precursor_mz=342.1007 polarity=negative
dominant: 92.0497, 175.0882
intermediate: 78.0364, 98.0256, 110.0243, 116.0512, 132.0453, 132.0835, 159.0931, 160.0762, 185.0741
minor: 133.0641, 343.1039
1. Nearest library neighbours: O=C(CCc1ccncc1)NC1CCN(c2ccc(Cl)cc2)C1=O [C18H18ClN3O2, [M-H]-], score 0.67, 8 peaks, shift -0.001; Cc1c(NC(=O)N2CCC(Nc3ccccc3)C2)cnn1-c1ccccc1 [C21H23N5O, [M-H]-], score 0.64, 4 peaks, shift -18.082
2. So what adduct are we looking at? [M-H]-
3. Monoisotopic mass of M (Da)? 343.1088
4. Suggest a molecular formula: C18H18ClN3O2
5. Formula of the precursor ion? C18H17ClN3O2-
6. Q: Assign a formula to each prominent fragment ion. 175.0882 C10H11N2O-; 159.0931 C10H11N2-; 116.0512 C8H6N-; 110.0243 C5H4NO2-; 92.0497 C6H6N-
7. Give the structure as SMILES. O=C(CCc1ccncc1)NC1CCN(c2cccc(Cl)c2)C1=O
8. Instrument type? Bruker timsTOF Pro 2
9. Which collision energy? 40 eV
10. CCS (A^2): 186.7
